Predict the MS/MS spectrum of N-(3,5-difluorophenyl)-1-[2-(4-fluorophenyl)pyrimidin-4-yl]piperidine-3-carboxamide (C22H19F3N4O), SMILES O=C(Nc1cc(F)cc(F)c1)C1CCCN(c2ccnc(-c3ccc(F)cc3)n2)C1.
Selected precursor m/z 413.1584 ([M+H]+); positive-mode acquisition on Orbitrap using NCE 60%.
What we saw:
S over 30%: 70.0285 [C3H4NO+]	191.0613 [C10H8FN2O+]	202.0774 [C11H9FN3+]	228.0931 [C13H11FN3+]	256.1244 [C15H15FN3+]	413.1582 [C22H20F3N4O+]
M 5 to 30%: 67.0540 [C5H7+]	82.0649 [C5H8N+]	84.0806 [C5H10N+]	94.0649 [C6H8N+]	173.0509 [C10H6FN2+]	174.0586 [C10H7FN2+]	175.0666 [C10H8FN2+]	190.0774 [C10H9FN3+]	203.0853	216.0932 [C12H11FN3+]	223.1043 [C12H13F2N2+]	258.1401 [C15H17FN3+]	266.1088 [C16H13FN3+]	284.1195 [C16H15FN3O+]
